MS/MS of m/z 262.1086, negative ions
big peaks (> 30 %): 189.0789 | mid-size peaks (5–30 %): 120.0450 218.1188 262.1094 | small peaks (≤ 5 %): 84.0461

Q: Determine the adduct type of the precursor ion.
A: [M-H]-
Q: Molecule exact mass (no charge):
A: 263.1158
Q: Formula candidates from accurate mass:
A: C14H17NO4 (+0.5 ppm), C9H18ClN5O2 (+3.7 ppm), C11H18FNO5 (-3.9 ppm), C5H16F3N7S (+7.1 ppm), C12H14FN5O (-9.0 ppm); 15 CHNOPSFCl formulas within 10 ppm
Q: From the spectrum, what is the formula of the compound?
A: C14H17NO4
Q: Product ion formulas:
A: 218.1188 C13H16NO2-, 189.0789 C11H11NO2-, 120.0450 C7H6NO-, 84.0461 C4H6NO-
Q: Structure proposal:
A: CCOc1ccccc1CNC(=O)C1(C(=O)O)CC1
Q: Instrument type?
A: Bruker timsTOF Pro 2
Q: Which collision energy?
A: 20 eV
Q: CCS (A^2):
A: 164.9
